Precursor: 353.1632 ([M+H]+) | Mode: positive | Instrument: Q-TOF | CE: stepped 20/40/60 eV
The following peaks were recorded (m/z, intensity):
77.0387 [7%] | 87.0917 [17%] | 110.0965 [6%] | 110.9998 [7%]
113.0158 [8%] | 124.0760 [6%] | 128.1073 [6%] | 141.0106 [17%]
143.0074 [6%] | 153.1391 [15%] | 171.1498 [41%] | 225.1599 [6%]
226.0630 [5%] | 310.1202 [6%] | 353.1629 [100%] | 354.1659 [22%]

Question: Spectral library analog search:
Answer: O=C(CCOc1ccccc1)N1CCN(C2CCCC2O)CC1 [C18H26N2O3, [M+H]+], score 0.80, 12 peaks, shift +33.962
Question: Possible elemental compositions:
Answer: C13H22F2N4O5 (+0.3 ppm), C18H25ClN2O3 (+1.6 ppm), C11H21F5N4O3 (+7.2 ppm), C14H21ClN8O (+9.2 ppm); 59 CHNOPSFCl formulas within 10 ppm
Question: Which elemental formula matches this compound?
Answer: C18H25ClN2O3
Question: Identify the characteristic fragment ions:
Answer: 77.0387 = phenyl
Question: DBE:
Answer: 7
Question: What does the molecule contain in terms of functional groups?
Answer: amide; alcohol; tertiary amine; benzene ring; piperazine; aryl chloride
Question: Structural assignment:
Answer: Clc1ccccc1OCCC(=O)N1CCN(C2CCCC2O)CC1
